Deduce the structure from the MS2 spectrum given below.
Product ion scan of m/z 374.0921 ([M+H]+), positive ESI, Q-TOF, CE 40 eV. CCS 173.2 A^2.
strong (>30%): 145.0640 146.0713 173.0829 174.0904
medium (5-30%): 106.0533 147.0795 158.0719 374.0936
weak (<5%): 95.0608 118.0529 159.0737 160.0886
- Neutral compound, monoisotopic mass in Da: 373.0845
- Precursor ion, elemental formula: C16H16N5O4S+
- What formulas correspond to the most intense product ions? 173.0829 C9H9N4+; 158.0719 C9H8N3+; 146.0713 C8H8N3+; 106.0533 C6H6N2+
- What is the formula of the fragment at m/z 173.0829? C9H9N4+
- Which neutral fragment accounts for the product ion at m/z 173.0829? C7H7NO4S
- What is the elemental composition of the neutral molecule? C16H15N5O4S
- In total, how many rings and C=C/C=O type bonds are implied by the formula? 12
- Detected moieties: nitro; sulfonamide; benzene ring; pyridine; pyrazole
- Compound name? 1-(4-nitrophenyl)-N-{[6-(1H-pyrazol-1-yl)pyridin-3-yl]methyl}methanesulfonamide
- In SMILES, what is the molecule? O=[N+]([O-])c1ccc(CS(=O)(=O)NCc2ccc(-n3cccn3)nc2)cc1
